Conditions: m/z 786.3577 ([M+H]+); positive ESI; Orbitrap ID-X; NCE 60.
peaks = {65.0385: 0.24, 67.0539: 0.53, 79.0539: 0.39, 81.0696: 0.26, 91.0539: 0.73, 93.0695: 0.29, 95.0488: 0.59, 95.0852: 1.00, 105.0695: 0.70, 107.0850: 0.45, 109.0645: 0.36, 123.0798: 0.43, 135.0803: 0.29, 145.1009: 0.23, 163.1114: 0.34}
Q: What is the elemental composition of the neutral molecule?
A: C43H51N3O11
Q: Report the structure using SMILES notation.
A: CC1C=CC=C(C)C(=O)Nc2c(O)c3c(O)c(C)c4c(c3c3nc5cc(C)ccn5c23)C(=O)C(C)(OC=CC(OC)C(C)C(OC(C)=O)C(C)C(O)C(C)C1O)O4
Q: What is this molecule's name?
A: Rifaximin
